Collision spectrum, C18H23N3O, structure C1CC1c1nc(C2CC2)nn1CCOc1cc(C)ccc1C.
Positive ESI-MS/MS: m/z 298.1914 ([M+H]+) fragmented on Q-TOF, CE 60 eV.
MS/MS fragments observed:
strong (>30%): 68.050 77.039 79.054 91.055 103.055 105.070 134.072 148.087 162.103 176.119
medium (5-30%): 78.034 81.045 82.052 95.061 116.062 120.056 122.072 123.079 150.103 160.087
